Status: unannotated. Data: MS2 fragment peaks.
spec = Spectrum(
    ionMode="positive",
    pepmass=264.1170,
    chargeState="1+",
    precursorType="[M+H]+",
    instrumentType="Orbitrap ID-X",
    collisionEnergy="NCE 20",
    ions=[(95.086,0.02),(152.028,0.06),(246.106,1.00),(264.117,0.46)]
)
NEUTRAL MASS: 263.1092
FRAGMENTS: 246.106 C13H16N3S+; 152.028 C6H6N3S+
FORMULA: C13H17N3OS
RDBE: 7
SMILES: OC1(CNc2ncnc3sccc23)CCCCC1
